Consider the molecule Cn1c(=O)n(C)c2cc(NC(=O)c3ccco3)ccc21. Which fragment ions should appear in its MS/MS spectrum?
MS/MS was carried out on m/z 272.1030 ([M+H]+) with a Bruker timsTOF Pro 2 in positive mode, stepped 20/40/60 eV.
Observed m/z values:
mass | RA
---: | ---:
95.0133 | 22
107.0609 | 3
135.0567 | 9
162.0678 | 14
164.0593 | 4
176.0832 | 8
177.0901 | 5
179.0826 | 3
189.0539 | 3
204.0779 | 8
228.0776 | 3
257.0794 | 2
272.1038 | 100
Ion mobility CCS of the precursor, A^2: 164.4
